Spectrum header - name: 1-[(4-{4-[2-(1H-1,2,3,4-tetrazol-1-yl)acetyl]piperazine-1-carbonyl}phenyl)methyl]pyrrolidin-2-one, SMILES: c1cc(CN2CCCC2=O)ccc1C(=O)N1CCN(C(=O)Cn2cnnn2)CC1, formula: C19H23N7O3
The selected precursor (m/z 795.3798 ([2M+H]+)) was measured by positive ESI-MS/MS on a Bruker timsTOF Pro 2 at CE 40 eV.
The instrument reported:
m/z | RelativeIntensity | ion
---: | ---: | ---:
202.0865 | 59 | C12H12NO2+
370.1884 | 10 | 
398.1934 | 100 | C19H24N7O3+
CCS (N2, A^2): 257.6
